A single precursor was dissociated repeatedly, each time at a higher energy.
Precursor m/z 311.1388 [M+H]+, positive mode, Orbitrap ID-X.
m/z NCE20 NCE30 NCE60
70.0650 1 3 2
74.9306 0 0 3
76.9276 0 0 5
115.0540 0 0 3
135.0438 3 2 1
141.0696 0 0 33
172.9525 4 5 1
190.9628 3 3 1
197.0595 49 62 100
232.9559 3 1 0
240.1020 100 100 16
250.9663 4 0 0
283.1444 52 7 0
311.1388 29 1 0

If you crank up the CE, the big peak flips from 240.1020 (C15H14NO2+) to 197.0595 (C13H9O2+).
{"fragments": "283.1444 C17H19N2O2+, 240.1020 C15H14NO2+, 197.0595 C13H9O2+, 141.0696 C11H9+", "formula": "C18H18N2O3", "smiles": "CC1C(=O)NCCN1C(=O)c1ccc(Oc2ccccc2)cc1"}
